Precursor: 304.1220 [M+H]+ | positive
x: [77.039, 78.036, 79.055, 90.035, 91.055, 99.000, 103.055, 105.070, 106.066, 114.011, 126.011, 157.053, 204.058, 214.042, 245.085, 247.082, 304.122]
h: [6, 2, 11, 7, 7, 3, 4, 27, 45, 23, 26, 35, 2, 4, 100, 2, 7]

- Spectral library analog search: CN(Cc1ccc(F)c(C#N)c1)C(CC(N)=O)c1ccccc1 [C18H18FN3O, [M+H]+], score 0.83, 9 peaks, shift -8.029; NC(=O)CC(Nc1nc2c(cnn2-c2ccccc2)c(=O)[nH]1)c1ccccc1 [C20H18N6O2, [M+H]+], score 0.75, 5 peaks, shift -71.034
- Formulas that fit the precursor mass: C16H18ClN3O (+2.9 ppm), C10H20ClF2N3O3 (-4.6 ppm), C10H19F2NO7 (+5.8 ppm), C11H18FN5O2S (-5.9 ppm), C9H12F3N9 (-6.8 ppm); 35 CHNOPSFCl formulas within 10 ppm
- What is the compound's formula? C16H18ClN3O
- Indicative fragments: 91.055 = benzyl/tropylium; 77.039 = phenyl
- double_bond_equivalents: 9
- Substance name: 3-{[(3-chloropyridin-2-yl)methyl](methyl)amino}-3-phenylpropanamide
- In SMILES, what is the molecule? C(C(N)=O)C(c1ccccc1)N(C)Cc1ncccc1Cl
- MS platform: Bruker timsTOF Pro 2
- Energy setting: 20/40/60 eV combined
- CCS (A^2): 167.5
